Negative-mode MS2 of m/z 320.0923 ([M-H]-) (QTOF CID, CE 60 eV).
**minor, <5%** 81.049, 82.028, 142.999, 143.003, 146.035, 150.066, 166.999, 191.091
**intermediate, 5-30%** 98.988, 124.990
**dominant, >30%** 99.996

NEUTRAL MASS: 321.0993
PRECURSOR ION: C14H15ClN5O2-
FRAGMENTS: 124.990 C5H2ClN2-; 99.996 C4H3ClN-; 98.988 C4H2ClN-
FORMULA: C14H16ClN5O2
SMILES: C1(=O)CCC(NC(=O)c2cc(Cl)c[nH]2)C(c2cncn2C)N1
